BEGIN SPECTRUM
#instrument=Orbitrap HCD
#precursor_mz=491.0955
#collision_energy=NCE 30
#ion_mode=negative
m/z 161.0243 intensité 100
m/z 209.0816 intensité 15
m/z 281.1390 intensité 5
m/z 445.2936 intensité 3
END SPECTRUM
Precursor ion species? [M+Cl]-
Composition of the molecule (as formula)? C20H24O12
MS2 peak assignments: 209.0816 C11H13O4-, 161.0243 C9H5O3-
NP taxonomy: Shikimates and Phenylpropanoids; Coumarins
Canonical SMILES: c1(OC2OC(COC3OCC(O)C(O)C3O)C(O)C(O)C2O)ccc2ccc(=O)oc2c1
Organisms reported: Stellera chamaejasme
